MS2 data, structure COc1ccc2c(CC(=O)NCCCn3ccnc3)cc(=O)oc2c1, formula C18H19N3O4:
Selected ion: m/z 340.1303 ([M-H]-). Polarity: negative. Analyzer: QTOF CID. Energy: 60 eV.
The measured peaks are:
146.0371:999 174.0324:342 145.0295:270[C9H5O2-] 132.0209:224 172.0406:173[C10H6NO2-] 67.0301:74[C3H3N2-] 175.0401:55[C10H7O3-]
